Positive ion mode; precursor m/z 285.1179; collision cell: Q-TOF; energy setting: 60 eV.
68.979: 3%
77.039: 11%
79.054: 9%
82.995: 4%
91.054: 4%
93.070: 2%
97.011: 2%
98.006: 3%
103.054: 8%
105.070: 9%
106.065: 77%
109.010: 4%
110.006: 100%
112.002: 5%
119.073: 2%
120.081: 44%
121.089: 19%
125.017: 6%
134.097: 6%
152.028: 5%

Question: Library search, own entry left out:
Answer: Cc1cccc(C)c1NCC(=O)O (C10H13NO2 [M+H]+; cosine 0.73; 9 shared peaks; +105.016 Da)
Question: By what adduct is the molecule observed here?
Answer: [M+H]+
Question: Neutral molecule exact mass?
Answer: 284.1096
Question: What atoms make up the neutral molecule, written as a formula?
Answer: C15H16N4S
Question: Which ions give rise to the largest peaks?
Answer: 121.089 C8H11N+, 120.081 C8H10N+, 106.065 C7H8N+, 105.070 C8H9+, 77.039 C6H5+
Question: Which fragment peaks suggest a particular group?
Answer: 77.039 = phenyl
Question: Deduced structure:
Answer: Cc1ccc(C)c(NCc2nc(-c3cccs3)n[nH]2)c1
